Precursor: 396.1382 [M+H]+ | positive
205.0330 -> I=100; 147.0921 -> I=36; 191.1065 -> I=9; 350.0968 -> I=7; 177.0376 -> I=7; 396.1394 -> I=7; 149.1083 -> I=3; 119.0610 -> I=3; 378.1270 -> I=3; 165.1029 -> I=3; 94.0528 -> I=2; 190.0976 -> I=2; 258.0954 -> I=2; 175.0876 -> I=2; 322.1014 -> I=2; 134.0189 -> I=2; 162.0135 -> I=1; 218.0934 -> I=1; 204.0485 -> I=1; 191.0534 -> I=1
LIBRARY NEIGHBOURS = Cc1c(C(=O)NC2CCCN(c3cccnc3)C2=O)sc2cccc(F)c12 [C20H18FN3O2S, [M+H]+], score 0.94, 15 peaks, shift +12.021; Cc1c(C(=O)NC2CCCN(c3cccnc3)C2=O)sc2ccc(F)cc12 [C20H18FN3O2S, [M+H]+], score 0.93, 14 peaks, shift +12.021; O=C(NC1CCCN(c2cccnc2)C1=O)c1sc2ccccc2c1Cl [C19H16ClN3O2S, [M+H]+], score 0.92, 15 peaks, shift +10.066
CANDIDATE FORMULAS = C21H21N3O3S (+1.4 ppm), C18H19F6NO2 (-2.7 ppm), C14H22FN3O9 (-7.8 ppm), C15H26NO9P (-9.1 ppm); 138 CHNOPSFCl formulas within 10 ppm
FORMULA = C21H21N3O3S
SMILES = COc1ccc2sc(C(=O)NC3CCCN(c4cccnc4)C3=O)c(C)c2c1
INSTRUMENT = Bruker timsTOF Pro 2
COLLISION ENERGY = 40 eV
CCS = 203.0
